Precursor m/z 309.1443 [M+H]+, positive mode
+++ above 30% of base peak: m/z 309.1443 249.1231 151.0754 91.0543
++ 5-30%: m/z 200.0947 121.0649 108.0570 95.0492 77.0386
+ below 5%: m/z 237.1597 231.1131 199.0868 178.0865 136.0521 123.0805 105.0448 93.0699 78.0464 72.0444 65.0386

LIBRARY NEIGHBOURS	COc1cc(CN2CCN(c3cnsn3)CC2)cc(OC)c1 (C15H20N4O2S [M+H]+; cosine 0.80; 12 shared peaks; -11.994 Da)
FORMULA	C15H20N2O5
FRAGMENTS	249.1231 C13H17N2O3+; 151.0754 C9H11O2+; 121.0649 C8H9O+; 95.0492 C6H7O+; 91.0543 C7H7+
NEUTRAL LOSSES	C2H4O2 (acetic acid) to 249.1231
SMILES	COc1cc(CN2CCNC(=O)C2CC(=O)O)cc(OC)c1
INSTRUMENT	Orbitrap ID-X
COLLISION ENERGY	stepped or merged NCE 15/20/60
